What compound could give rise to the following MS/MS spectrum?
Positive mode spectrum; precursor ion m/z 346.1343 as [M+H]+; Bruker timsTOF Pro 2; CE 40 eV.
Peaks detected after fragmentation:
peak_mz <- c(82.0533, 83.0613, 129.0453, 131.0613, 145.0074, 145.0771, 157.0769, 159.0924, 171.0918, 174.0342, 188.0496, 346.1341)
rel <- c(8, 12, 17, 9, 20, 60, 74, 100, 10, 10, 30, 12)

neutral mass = 345.1259
precursor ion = C16H20N5O2S+
formula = C16H19N5O2S
name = 4-{4-[(1-methyl-1H-imidazol-4-yl)sulfonyl]-1,4-diazepan-1-yl}benzonitrile
smiles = Cn1cnc(S(=O)(=O)N2CCCN(c3ccc(C#N)cc3)CC2)c1
